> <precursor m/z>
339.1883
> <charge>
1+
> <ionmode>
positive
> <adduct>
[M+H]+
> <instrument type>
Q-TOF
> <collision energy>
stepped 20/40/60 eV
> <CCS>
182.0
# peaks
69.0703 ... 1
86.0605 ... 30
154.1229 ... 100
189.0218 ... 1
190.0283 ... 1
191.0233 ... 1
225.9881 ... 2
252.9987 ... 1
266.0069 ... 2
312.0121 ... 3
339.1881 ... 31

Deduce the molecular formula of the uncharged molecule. C18H24F2N2O2
Which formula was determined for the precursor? C18H25F2N2O2+
Any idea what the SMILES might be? CC(F)(F)c1cccc(NC(=O)C2COCCN2CC2CCC2)c1
